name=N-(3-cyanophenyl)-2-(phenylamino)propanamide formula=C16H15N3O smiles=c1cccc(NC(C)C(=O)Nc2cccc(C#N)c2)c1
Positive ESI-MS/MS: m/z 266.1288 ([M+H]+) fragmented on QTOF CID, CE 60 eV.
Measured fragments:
dominant [> 30 %]: m/z 77.0384 [C6H5+] 93.0571 [C6H7N+] 103.0542 [C8H7+] 118.0656 [C8H8N+] 120.0810 [C8H10N+]
intermediate [5–30 %]: m/z 78.0465 [C6H6+] 79.0541 [C6H7+] 91.0541 [C7H7+] 92.0495 [C6H6N+] 93.0698 94.0646 [C6H8N+]
minor [≤ 5 %]: m/z 102.0351 [C7H4N+] 119.0632
CCS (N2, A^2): 170.6
